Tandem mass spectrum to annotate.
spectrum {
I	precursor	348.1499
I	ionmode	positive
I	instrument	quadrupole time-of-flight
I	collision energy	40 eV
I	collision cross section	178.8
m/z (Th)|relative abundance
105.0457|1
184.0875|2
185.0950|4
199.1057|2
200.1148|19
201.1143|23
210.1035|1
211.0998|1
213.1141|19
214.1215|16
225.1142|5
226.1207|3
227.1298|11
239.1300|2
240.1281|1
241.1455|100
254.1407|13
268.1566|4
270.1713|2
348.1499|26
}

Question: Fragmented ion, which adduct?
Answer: [M+H]+
Question: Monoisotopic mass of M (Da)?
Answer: 347.1416
Question: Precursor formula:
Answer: C16H22N5O2S+
Question: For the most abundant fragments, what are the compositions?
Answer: 254.1407 C14H16N5+, 241.1455 C14H17N4+, 227.1298 C13H15N4+, 213.1141 C12H13N4+, 201.1143 C11H13N4+
Question: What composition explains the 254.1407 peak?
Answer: C14H16N5+
Question: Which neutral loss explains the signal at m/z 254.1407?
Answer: C2H6O2S
Question: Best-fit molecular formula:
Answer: C16H21N5O2S
Question: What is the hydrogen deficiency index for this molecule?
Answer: 9
Question: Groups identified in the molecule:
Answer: aniline nitrogen, sulfonamide, pyridine, piperazine, pyrimidine
Question: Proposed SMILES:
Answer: Cc1nc(-c2cccnc2)nc(N2CCN(S(C)(=O)=O)CC2)c1C
